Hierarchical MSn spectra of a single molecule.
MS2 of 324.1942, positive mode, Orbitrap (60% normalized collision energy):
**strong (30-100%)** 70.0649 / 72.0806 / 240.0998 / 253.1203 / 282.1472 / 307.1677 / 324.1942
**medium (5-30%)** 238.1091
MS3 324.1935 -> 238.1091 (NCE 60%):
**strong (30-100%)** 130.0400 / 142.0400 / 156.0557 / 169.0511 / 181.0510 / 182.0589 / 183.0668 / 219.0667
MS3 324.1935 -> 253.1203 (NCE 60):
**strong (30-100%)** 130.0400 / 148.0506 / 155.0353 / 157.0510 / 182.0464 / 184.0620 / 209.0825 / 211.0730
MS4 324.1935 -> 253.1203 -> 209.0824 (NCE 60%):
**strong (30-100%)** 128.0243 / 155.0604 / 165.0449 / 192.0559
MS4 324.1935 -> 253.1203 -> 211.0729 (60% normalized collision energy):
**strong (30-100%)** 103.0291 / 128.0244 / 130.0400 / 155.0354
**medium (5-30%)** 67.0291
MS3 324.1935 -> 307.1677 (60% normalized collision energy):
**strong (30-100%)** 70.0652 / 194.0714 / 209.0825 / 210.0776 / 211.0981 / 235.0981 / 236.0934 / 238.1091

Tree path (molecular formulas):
C17H22N7+ -(C4H10N2)-> C13H12N5+
C17H22N7+ -(C4H9N)-> C13H13N6+ -(CH4N2)-> C12H9N4+
C17H22N7+ -(C4H9N)-> C13H13N6+ -(C3H6)-> C10H7N6+
C17H22N7+ -(H3N)-> C17H19N6+
What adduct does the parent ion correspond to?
[M+H]+
Anyone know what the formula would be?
C17H21N7
Which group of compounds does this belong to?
Organoheterocyclic compounds > Diazanaphthalenes > Naphthyridines
Q: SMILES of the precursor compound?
N#Cc1c(N2CCCC2)nc(N)c2c(N)nc(N3CCCC3)cc12
